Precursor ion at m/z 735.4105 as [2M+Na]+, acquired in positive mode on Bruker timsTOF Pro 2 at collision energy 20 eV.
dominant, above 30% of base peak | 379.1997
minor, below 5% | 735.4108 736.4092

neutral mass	356.2100
formula	C21H28N2O3
fragments	379.1997 C21H28N2NaO3+
